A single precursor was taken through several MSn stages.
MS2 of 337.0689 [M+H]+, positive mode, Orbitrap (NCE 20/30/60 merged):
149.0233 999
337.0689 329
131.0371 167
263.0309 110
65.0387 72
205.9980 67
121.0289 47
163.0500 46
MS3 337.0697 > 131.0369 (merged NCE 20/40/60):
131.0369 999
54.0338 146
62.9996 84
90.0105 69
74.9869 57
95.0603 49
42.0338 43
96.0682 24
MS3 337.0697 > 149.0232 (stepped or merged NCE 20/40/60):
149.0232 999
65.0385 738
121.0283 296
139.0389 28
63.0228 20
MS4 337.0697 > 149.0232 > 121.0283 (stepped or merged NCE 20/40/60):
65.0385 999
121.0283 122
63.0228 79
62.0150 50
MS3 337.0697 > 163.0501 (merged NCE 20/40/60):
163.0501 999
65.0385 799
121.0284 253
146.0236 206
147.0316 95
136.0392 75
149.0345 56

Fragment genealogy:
C14H14ClN4O4+ -(C9H6N2O4)-> C5H8ClN2+
C14H14ClN4O4+ -(C6H9ClN4O)-> C8H5O3+ -(CO)-> C7H5O2+
C14H14ClN4O4+ -(C6H7ClN2O2)-> C8H7N2O2+
Question: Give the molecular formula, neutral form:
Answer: C14H13ClN4O4
Question: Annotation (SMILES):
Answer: Cc1nn(C)c(C(=O)NNC(=O)c2ccc3c(c2)OCO3)c1Cl
Question: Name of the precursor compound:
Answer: N'-(1,3-benzodioxol-5-ylcarbonyl)-4-chloro-1,3-dimethyl-1H-pyrazole-5-carbohydrazide
